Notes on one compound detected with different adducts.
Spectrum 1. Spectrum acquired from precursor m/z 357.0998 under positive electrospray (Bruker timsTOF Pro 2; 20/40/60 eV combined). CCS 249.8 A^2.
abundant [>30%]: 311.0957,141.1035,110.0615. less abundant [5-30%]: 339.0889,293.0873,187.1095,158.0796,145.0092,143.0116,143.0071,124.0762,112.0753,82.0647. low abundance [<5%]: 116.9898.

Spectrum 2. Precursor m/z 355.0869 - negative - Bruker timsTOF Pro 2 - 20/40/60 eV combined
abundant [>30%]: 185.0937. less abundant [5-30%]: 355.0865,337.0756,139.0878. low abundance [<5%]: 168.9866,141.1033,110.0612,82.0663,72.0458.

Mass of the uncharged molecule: 356.0925 from 357.0998 as [M+H]+; 356.0942 from 355.0869 as [M-H]-.
- Which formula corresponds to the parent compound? C16H18ClFN2O4
- Label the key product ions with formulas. from the [M-H]- precursor, 337.0756 C16H15ClFN2O3-, 168.9866 C8H3ClFO-, 141.1033 C7H13N2O-, 139.0878 C7H11N2O-, 110.0612 C6H8NO-
- Output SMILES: CNC(=O)C1CCC(C(=O)O)N(C(=O)Cc2ccc(Cl)c(F)c2)C1
